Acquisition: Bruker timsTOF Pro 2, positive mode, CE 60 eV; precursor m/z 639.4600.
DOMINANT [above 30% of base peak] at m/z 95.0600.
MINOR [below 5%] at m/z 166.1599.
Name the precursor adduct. [2M+H]+
What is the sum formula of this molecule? C18H29N3O2
Give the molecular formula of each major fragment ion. 95.0600 C5H7N2+
Identify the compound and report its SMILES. Cn1nccc1COCC(=O)N1CCC(C2CCCCC2)CC1
